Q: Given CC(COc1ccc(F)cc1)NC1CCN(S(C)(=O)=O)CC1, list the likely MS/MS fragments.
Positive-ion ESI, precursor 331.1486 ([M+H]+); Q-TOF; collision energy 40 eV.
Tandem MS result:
"Mass","Relative intensity [%]"
"82.0650","6"
"83.0730","8"
"84.0808","100"
"108.0117","25"
"111.0245","3"
"125.0400","11"
"143.0642","5"
"153.0713","6"
"162.0590","35"
"164.0551","2"
CCS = 174.7
